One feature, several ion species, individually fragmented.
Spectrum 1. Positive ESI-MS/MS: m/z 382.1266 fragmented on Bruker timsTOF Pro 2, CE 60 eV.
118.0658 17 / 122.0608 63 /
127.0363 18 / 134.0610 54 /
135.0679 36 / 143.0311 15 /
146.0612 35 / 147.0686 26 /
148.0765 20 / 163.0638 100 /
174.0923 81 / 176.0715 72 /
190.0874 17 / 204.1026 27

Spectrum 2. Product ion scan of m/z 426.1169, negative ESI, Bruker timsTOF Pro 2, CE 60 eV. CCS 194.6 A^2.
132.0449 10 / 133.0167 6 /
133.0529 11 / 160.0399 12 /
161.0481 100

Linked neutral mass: 381.1193 from 382.1266 as [M+H]+; 381.1187 from 426.1169 as [M+HCOO]-
{"formula": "C19H18F3NO4", "fragments": "from the [M+HCOO]- precursor, 161.0481 C9H7NO2-; 160.0399 C9H6NO2-; 133.0529 C8H7NO-; 133.0167 C7H3NO2-; 132.0449 C8H6NO-", "smiles": "O=C1CCc2cc(OCC(O)COc3cccc(C(F)(F)F)c3)ccc2N1", "name": "6-{2-hydroxy-3-[3-(trifluoromethyl)phenoxy]propoxy}-1,2,3,4-tetrahydroquinolin-2-one"}
